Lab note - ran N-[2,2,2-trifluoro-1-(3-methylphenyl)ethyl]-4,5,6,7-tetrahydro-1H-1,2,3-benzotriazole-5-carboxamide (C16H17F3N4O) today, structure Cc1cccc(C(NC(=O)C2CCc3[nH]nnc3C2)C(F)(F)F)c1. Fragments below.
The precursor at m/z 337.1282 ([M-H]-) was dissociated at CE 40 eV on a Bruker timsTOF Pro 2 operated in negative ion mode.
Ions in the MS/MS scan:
strong (>30%): 176.0518 [C10H7FNO-] 156.0458 131.0504 [C9H7O-] 120.0566 [C6H6N3-]
medium (5-30%): 277.1097 [C16H13N4O-] 249.1093 222.0923 221.1088 216.0834 [C13H11FNO-] 208.0768 202.0675 [C12H9FNO-] 196.0771 168.0822 [C12H10N-] 146.0590 145.0524 [C7H5N4-] 128.0506 [C9H6N-]
CCS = 171.0
